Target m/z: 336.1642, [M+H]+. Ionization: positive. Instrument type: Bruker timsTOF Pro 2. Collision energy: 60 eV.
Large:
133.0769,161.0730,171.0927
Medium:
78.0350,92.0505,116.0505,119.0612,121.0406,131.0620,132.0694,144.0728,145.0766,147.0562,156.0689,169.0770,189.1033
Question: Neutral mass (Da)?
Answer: 335.1558
Question: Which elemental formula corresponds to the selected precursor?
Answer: C16H20F2N5O+
Question: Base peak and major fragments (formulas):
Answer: 189.1033 C11H13N2O+, 147.0562 C8H7N2O+, 121.0406 C6H5N2O+
Question: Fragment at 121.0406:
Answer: C6H5N2O+
Question: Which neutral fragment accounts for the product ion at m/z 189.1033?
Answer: C5H7F2N3
Question: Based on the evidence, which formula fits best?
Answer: C16H19F2N5O
Question: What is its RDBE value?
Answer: 9
Question: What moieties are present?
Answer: amide, aniline nitrogen, pyridine, piperidine, pyrazole
Question: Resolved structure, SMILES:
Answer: O=C(Nc1cnn(CC(F)F)c1)c1cccnc1N1CCCCC1
